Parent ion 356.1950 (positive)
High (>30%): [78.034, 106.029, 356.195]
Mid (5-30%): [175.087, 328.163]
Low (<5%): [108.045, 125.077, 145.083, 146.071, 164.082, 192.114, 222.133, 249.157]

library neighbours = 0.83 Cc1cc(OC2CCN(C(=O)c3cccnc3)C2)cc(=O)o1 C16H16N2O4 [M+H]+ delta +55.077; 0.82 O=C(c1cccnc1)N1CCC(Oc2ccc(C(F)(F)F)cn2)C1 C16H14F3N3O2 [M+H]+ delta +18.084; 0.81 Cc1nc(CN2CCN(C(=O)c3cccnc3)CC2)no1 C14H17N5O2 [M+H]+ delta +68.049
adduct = [M+H]+
candidate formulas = C20H28ClF2N (-0.3 ppm), C18H24F3N3O (+1.6 ppm), C11H21F4N9 (+6.0 ppm), C15H25N5O5 (+6.1 ppm), C12H27ClFN7O2 (-6.1 ppm); 43 CHNOPSFCl formulas within 10 ppm
formula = C18H24F3N3O
fragments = 175.087 C10H11N2O+; 106.029 C6H4NO+; 78.034 C5H4N+
smiles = O=C(c1cccnc1)N1CCC(NCC2CCC(C(F)(F)F)CC2)C1
instrument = Bruker timsTOF Pro 2
collision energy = stepped 20/40/60 eV
ccs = 187.9
